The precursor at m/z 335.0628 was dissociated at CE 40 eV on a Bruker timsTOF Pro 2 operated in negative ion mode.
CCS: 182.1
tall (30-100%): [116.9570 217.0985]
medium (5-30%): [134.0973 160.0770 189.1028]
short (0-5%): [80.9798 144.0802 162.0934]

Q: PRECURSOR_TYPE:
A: [M-H]-
Q: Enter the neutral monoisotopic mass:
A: 336.0699
Q: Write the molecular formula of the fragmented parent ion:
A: C16H16ClN2O2S-
Q: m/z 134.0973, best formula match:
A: C9H12N-
Q: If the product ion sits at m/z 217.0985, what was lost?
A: C4H3ClS
Q: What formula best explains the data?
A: C16H17ClN2O2S
Q: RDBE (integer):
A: 9
Q: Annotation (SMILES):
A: Cc1cc(C)c(NC(=O)CNC(=O)c2cc(Cl)cs2)c(C)c1
Q: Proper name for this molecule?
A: 2-[(4-chlorothiophen-2-yl)formamido]-N-(2,4,6-trimethylphenyl)acetamide
